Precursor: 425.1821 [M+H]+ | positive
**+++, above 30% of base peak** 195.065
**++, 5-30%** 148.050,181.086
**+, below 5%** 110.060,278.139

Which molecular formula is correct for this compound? C22H24N4O5
Instrument: Orbitrap ID-X
Which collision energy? 30% (normalized)
